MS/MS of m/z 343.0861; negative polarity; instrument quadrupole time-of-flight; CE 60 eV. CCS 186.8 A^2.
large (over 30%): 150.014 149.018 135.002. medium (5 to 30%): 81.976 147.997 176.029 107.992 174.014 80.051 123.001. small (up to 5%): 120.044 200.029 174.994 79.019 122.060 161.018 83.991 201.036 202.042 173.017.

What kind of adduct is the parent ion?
[M-H]-
Q: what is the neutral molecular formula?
C16H16N4O3S
Compound:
3-[(4-{thieno[3,2-d]pyrimidin-4-yl}piperazin-1-yl)methyl]furan-2-carboxylic acid
Predicted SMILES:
OC(=O)c1occc1CN1CCN(c2ncnc3ccsc23)CC1
